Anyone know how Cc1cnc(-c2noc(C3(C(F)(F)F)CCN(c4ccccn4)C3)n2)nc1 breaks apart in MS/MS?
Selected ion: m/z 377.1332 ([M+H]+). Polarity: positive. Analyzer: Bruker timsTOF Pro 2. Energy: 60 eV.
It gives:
	109.027   1000 (C4H4F3+)
	89.021   965 (C4H3F2+)
	137.022   949
	175.067   584
	78.035   535
	195.074   489
	93.046   327
	120.056   297
	193.058   275 (C7H8F3N2O+)
	215.080   231 (C10H10F3N2+)
	117.016   206
	119.061   195 (C7H7N2+)
	145.077   176
	107.061   119
	148.056   112
	146.084   103
	130.066   92
	131.062   91
	155.060   82
	187.049   65 (C8H6F3N2+)
